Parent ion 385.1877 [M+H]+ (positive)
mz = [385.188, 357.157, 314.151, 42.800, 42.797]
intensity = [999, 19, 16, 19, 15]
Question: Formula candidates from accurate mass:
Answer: C15H27F3N4O2S (-0.7 ppm), C20H24N4O4 (+1.7 ppm), C15H25ClN8O2 (+4.0 ppm); 39 CHNOPSFCl formulas within 5 ppm
Question: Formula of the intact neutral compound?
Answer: C20H24N4O4
Question: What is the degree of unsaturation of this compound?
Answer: 11
Question: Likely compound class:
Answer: Imidazopyrimidines / Purines and purine derivatives
Question: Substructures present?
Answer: methoxy; benzene ring; imidazole; pyrimidine
Question: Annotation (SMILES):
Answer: CCn1c(=O)c2c(nc(C=Cc3ccc(OC)c(OC)c3)n2C)n(CC)c1=O
Question: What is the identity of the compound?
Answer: Istradefylline
Question: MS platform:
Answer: Orbitrap ID-X
Question: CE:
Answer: NCE 20
